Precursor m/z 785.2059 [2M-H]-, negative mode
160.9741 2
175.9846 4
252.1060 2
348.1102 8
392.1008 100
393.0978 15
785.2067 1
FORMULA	C19H23NO4S2
FRAGMENTS	392.1008 C19H22NO4S2-; 348.1102 C18H22NO2S2-; 175.9846 C5H6NO2S2-
RDBE	9
SMILES	Cc1ccsc1S(=O)(=O)N1CCC(C(CC(=O)O)c2ccccc2)CC1
INSTRUMENT	Bruker timsTOF Pro 2
COLLISION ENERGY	20/40/60 eV combined
CCS	262.8
